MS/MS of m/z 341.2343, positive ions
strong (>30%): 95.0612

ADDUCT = [M+H]+
CANDIDATE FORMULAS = C20H28N4O (+2.1 ppm), C19H32O5 (+6.0 ppm), C13H25FN10 (+6.6 ppm); 20 CHNOPSFCl formulas within 10 ppm
FORMULA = C20H28N4O
SMILES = Cc1ccc(C(C)C(=O)N2CCCN(Cc3cnn(C)c3)CC2)cc1
NAME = 1-{4-[(1-methyl-1H-pyrazol-4-yl)methyl]-1,4-diazepan-1-yl}-2-(4-methylphenyl)propan-1-one
INSTRUMENT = Bruker timsTOF Pro 2
COLLISION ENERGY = 60 eV
CCS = 179.5
